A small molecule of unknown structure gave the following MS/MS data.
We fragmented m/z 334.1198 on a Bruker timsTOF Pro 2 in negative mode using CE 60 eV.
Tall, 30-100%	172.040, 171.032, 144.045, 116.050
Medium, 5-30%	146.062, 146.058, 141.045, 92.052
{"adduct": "[M-H]-", "formula": "C19H17N3O3", "smiles": "NC(=O)C1Cc2ccccc2N1C(=O)Cc1ccc2c(c1)NC(=O)C2"}
